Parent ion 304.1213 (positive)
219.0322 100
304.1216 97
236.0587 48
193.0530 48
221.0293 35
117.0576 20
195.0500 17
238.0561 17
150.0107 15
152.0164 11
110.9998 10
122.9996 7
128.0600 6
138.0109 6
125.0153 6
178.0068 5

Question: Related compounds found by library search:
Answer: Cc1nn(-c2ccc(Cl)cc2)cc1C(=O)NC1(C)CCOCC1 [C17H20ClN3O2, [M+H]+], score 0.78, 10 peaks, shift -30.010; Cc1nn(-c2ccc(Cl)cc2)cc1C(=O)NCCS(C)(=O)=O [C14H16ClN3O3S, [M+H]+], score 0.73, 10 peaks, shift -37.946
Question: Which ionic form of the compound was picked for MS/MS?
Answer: [M+H]+
Question: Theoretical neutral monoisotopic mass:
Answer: 303.1138
Question: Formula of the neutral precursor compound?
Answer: C16H18ClN3O
Question: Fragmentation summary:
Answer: 236.0587 C11H11ClN3O+; 219.0322 C11H8ClN2O+; 193.0530 C10H10ClN2+; 125.0153 C7H6Cl+; 110.9998 C6H4Cl+
Question: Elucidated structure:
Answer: Cc1nn(-c2ccc(Cl)cc2)cc1C(=O)NC1CCCC1
Question: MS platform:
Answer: Bruker timsTOF Pro 2
Question: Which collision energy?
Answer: 20/40/60 eV combined
Question: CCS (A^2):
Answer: 177.6
